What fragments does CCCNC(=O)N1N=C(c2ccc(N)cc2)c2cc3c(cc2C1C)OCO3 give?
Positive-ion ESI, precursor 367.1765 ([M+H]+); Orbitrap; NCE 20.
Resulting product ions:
over 30%: 367.1772
5 to 30%: 231.0574 265.0976 282.1246 308.1037
